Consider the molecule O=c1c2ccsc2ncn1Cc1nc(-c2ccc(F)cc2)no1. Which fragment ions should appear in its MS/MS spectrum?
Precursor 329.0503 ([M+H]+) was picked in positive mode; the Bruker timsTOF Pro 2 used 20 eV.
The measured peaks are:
135.0014 129 C6H3N2S+
149.0503 63 C8H6FN2+
165.0120 931 C7H5N2OS+
167.0079 59
193.0069 696
195.0019 46
272.0282 139
301.0566 87 C14H10FN4OS+
329.0506 999 C15H10FN4O2S+
